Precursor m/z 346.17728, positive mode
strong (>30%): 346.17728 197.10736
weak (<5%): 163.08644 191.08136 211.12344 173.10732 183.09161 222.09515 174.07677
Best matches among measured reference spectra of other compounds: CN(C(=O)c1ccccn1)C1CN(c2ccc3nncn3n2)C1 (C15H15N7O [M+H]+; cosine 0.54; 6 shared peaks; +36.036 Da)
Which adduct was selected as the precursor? [M+H]+
Which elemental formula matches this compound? C19H19N7
Exercise: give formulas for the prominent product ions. 211.12344 C14H15N2+; 197.10736 C13H13N2+
Compound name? N,2-dimethyl-N-(1-{[1,2,4]triazolo[4,3-b]pyridazin-6-yl}azetidin-3-yl)quinolin-4-amine
Assigned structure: Cc1cc(N(C)C2CN(c3ccc4nncn4n3)C2)c2ccccc2n1
MS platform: Orbitrap ID-X
CE: merged NCE 20/30/60
